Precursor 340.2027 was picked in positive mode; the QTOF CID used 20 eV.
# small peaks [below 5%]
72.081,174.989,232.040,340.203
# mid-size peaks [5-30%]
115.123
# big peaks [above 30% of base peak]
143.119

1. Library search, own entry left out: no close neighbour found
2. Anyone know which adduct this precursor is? [M+H]+
3. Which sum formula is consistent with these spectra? C20H25N3O2
4. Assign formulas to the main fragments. 143.119 C7H15N2O+; 115.123 C6H15N2+; 72.081 C4H10N+
5. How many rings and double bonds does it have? 10
6. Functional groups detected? lactam, urea, benzene ring
7. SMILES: CCN1CCCN(C(=O)NCCc2cccc3ccccc23)CC1=O
